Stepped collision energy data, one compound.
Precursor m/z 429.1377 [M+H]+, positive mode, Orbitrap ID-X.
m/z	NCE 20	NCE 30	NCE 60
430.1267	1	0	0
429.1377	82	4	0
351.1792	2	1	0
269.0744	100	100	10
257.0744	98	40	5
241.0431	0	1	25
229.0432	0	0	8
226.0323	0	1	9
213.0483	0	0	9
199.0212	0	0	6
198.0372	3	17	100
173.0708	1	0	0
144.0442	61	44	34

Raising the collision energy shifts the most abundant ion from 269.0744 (C15H13N2OS+) to 198.0372 (C12H8NS+).
Q: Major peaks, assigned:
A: 269.0744 C15H13N2OS+, 257.0744 C14H13N2OS+, 241.0431 C13H9N2OS+, 198.0372 C12H8NS+, 144.0442 C9H6NO+
Q: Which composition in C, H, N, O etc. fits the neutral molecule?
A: C24H20N4O2S
Q: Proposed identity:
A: N-[(6-ETHYL-5-OXO-5,6-DIHYDROPYRIDO[2,3-B][1,5]BENZOTHIAZEPIN-9-YL)METHYL]-1H-INDOLE-4-CARBOXAMIDE
Q: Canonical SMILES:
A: CCN1C(=O)c2cccnc2Sc2cc(CNC(=O)c3cccc4[nH]ccc34)ccc21
